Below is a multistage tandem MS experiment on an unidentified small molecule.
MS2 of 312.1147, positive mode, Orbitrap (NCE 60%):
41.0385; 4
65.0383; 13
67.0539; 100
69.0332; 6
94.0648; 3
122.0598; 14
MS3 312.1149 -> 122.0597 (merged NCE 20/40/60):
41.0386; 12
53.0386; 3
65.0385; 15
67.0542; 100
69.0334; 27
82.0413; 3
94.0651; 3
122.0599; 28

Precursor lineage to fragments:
C17H15FN3O2+ -(C10H7FN2O)-> C7H8NO+
Question: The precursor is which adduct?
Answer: [M+H]+
Question: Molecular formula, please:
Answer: C17H14FN3O2
Question: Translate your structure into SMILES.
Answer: O=c1ccc(-c2ccccc2F)nn1Cc1ncc(C2CC2)o1
